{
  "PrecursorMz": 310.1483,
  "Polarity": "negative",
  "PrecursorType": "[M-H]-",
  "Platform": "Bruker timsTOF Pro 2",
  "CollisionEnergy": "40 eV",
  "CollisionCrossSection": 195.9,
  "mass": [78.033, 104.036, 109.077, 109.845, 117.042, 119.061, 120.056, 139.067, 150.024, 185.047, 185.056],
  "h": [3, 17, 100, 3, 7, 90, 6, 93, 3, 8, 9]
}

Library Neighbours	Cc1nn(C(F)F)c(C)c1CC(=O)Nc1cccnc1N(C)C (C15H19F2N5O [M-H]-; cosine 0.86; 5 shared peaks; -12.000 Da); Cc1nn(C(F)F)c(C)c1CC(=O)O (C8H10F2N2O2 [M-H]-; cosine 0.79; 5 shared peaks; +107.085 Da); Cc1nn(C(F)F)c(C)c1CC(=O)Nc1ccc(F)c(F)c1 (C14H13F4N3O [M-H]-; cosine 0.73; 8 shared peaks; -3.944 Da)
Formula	C14H19F2N5O
Fragments	139.067 C7H8FN2-; 119.061 C7H7N2-; 109.077 C6H9N2-
Smiles	Cc1nn(C)c(NC(=O)Cc2c(C)nn(C(F)F)c2C)c1C
Name	2-[1-(difluoromethyl)-3,5-dimethyl-1H-pyrazol-4-yl]-N-(1,3,4-trimethyl-1H-pyrazol-5-yl)acetamide
